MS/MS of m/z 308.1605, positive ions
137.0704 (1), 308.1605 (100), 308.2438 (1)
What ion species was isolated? [M+H]+. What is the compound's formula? C15H21N3O4. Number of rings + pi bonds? 7. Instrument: Orbitrap ID-X. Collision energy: 20% (normalized).
